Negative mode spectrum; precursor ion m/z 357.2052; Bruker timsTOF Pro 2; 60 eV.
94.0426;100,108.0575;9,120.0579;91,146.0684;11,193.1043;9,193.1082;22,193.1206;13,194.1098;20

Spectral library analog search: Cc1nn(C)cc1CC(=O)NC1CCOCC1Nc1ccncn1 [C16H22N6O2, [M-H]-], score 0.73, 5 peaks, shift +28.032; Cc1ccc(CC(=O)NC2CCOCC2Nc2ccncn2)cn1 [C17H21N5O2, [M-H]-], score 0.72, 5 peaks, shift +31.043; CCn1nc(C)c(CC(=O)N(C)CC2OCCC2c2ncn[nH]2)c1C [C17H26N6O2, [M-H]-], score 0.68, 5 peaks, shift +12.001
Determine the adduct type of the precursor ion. [M-H]-
Possible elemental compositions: C23H31FS (-1.6 ppm), C18H26N6O2 (+2.1 ppm), C13H26F4N6O (+5.7 ppm); 40 CHNOPSFCl formulas within 10 ppm
Write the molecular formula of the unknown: C18H26N6O2
Precursor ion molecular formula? C18H25N6O2-
Interpreted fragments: 193.1082 C9H13N4O-, 120.0579 C6H6N3-, 108.0575 C5H6N3-, 94.0426 C4H4N3-
Loss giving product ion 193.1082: C9H12N2O
Structure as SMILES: Cc1nn(C)c(C)c1CCC(=O)NC1CCOCC1Nc1ccncn1
